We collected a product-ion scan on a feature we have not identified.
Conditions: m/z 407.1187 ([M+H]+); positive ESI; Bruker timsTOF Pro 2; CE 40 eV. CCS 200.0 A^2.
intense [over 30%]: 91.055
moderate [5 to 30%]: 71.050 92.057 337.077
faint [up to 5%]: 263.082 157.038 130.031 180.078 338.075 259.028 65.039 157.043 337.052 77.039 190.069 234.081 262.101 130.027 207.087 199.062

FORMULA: C21H18N4O3S
SMILES: O=c1c2ccccc2c(-c2nnc(SC3CCOC3)o2)nn1Cc1ccccc1
NAME: 2-benzyl-4-[5-(oxolan-3-ylsulfanyl)-1,3,4-oxadiazol-2-yl]-1,2-dihydrophthalazin-1-one
